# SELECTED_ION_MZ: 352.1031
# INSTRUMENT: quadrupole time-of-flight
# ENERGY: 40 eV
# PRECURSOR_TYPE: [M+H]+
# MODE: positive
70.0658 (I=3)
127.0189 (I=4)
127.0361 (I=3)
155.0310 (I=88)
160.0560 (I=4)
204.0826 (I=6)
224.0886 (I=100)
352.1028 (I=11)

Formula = C17H16ClF2N3O
Smiles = c1(F)cc(C)c(F)cc1C(=O)N1CCN(c2ccncc2Cl)CC1
